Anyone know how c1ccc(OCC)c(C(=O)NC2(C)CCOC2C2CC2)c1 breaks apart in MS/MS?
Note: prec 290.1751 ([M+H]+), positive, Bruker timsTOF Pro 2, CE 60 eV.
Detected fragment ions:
- strong: 121.0289 [C7H5O2+] 93.0339 [C6H5O+]
- medium: 131.0495 [C9H7O+] 121.0652 [C8H9O+] 103.0545 [C8H7+] 91.0545 [C7H7+] 79.0544 [C6H7+] 77.0389 [C6H5+] 65.0390 [C5H5+]
- weak: 120.0452 [C7H6NO+] 93.0700 [C7H9+] 81.0701 [C6H9+]
